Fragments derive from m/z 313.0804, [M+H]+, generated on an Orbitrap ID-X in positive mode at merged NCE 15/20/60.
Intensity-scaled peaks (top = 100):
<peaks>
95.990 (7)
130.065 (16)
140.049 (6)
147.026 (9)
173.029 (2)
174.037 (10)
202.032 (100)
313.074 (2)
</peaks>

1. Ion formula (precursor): C17H14FN2OS+
2. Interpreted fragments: 202.032 C11H8NOS+; 174.037 C10H8NS+; 95.990 C4H2NS+
3. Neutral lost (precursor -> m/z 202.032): C6H6FN
4. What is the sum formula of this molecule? C17H13FN2OS
5. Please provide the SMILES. Nc1sc(-c2ccccc2)cc1C(=O)Nc1ccc(F)cc1
6. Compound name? 2-amino-N-(4-fluorophenyl)-5-phenylthiophene-3-carboxamide
